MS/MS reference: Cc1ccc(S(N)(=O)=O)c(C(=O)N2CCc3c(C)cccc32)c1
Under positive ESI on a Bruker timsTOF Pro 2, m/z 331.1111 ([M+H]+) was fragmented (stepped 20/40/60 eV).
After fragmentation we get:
89.039 23
90.047 10
105.035 11
117.034 14
118.042 14
123.999 6
125.006 7
134.991 17
151.994 25
153.001 18
180.996 26
196.077 18
198.022 47
207.105 6
249.115 21
250.123 47
331.112 100
Ion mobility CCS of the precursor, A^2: 180.2
